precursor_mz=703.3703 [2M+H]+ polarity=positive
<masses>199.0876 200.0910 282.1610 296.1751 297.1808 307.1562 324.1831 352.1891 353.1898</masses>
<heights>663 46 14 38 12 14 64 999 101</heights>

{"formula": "C18H21N7O", "fragments": "352.1891 C18H22N7O+; 199.0876 C12H11N2O+", "rdbe": "12", "smiles": "Cc1cc(C)n(-c2ccc(C(=O)N3CCCC(c4nnn[nH]4)C3)cc2)n1", "instrument": "Bruker timsTOF Pro 2", "collision_energy": "40 eV", "ccs": "260.4"}
